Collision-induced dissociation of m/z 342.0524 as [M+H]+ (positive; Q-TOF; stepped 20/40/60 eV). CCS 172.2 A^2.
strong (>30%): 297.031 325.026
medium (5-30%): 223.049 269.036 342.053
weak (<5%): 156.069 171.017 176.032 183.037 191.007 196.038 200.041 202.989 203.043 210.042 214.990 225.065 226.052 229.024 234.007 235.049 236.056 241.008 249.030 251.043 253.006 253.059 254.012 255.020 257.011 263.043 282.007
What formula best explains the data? C14H10F3N3O2S. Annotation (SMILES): Cc1ccc(-c2cc(C(F)(F)F)c(C#N)c(SCC(N)=O)n2)o1.
